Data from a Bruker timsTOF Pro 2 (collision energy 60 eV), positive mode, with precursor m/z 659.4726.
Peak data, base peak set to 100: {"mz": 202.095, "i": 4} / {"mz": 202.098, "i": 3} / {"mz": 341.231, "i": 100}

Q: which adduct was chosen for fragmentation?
[2M+Na]+
Mass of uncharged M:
318.2420
Provide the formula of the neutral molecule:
C18H30N4O
Assign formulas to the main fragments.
341.231 C18H30N4NaO+, 202.095 C9H13N3NaO+
What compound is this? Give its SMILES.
CC1CC2CCCCC2N1C(=O)NCCc1ccn(C(C)C)n1
